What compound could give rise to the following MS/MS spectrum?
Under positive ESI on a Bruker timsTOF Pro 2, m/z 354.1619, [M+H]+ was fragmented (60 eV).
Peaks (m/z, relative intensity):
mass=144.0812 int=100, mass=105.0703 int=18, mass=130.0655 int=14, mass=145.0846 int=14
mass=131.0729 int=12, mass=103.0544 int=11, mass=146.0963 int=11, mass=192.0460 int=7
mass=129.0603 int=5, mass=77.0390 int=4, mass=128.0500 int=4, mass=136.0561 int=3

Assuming [M+H]+, what neutral mass results? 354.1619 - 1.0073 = 353.1546 Da.
Elemental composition C20H20FN3O2 (+1.9 ppm, RDBE 12), picked from 55 formulas within 10 ppm.
The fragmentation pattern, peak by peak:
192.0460 C10H7FNO2+, loss of C10H14N2
146.0963 C10H12N+, loss of C10H9FN2O2
144.0812 C10H10N+, loss of C10H11FN2O2
131.0729 C9H9N+, loss of C11H12FN2O2
130.0655 C9H8N+, loss of C11H13FN2O2
105.0703 C8H9+, loss of C12H12FN3O2
103.0544 C8H7+, loss of C12H14FN3O2
Answer: 7-fluoro-N-(2-methyl-1,2,3,4-tetrahydroisoquinolin-4-yl)-2-oxo-1,2,3,4-tetrahydroquinoline-6-carboxamide; C20H20FN3O2; c1cccc2c1C(NC(=O)c1cc3c(cc1F)NC(=O)CC3)CN(C)C2
